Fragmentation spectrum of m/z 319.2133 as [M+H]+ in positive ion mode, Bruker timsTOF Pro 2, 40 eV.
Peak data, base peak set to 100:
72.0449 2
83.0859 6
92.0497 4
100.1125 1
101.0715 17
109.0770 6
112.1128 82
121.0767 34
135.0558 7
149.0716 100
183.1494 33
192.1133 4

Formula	C17H26N4O2
Groups	amide; tertiary amine; pyridine
Smiles	Cc1cccc(NC(=O)CN(C)CC(=O)NC2CCCCC2)n1
